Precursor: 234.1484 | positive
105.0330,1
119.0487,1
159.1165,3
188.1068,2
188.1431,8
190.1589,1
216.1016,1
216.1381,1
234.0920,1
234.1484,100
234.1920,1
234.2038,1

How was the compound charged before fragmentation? [M+H]+
Elemental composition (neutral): C14H19NO2
Present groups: carboxylic acid, tertiary amine, benzene ring, piperidine
Report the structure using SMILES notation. CCN1CCC(C(=O)O)(c2ccccc2)CC1
MS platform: Orbitrap ID-X
Energy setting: NCE 20%
